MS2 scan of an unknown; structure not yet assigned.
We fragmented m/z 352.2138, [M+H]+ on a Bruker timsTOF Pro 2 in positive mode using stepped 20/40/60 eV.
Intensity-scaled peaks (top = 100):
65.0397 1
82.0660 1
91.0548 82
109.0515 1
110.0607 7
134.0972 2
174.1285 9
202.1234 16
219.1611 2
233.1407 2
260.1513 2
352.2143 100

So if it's [M+H]+, the molecule itself is 352.2138 - 1.0073 = 351.2065 Da.
Accurate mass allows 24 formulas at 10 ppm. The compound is C20H25N5O (+1.7 ppm, 11 rings plus double bonds).
Interpretation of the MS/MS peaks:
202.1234 C13H16NO+, loss of C7H10N4
174.1285 C12H16N+, loss of C8H10N4O
110.0607 C6H8NO+, loss of C14H18N4
91.0548 C7H7+, loss of C13H19N5O; benzyl/tropylium
Fragments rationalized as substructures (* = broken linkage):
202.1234 *C(=O)C1CCCN(Cc2ccccc2)C1
174.1285 *C1CCCN(Cc2ccccc2)C1
110.0607 *C(=O)C1CCCN(*)C1
91.0548 *Cc1ccccc1
Conclusion: 1-benzyl-N-[4-cyano-1-(propan-2-yl)-1H-pyrazol-3-yl]piperidine-3-carboxamide, C20H25N5O, CC(C)n1cc(C#N)c(NC(=O)C2CCCN(Cc3ccccc3)C2)n1.
